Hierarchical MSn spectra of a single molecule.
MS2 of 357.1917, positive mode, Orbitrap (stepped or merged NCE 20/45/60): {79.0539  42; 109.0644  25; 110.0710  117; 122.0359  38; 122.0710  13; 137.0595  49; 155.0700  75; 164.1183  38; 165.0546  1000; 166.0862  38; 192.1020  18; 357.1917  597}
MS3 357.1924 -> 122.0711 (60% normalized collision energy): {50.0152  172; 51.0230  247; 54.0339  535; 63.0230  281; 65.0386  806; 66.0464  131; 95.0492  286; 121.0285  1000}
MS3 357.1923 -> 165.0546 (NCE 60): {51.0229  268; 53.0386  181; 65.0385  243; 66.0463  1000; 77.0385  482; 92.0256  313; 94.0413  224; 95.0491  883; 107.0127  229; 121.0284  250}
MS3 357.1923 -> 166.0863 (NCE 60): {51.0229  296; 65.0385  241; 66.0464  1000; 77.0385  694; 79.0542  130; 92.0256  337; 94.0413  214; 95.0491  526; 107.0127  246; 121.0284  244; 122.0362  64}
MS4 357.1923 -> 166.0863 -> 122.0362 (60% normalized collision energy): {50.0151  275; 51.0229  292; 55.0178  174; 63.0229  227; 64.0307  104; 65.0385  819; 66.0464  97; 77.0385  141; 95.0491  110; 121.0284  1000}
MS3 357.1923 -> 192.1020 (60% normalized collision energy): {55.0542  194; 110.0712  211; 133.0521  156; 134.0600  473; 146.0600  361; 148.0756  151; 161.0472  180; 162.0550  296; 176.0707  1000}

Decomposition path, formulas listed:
C19H25N4O3+ -(C13H17NO3)-> C6H8N3+
C19H25N4O3+ -(C10H16N4)-> C9H9O3+
C19H25N4O3+ -(C10H13N3O)-> C9H12NO2+ -(C2H6N)-> C7H6O2+
C19H25N4O3+ -(C8H11N3O)-> C11H14NO2+
- Ionized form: [M+H]+
- Candidate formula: C19H24N4O3
- Write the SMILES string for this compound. COc1ccc(C(=O)N2CCC(Nc3ccnc(C)n3)CC2)cc1OC
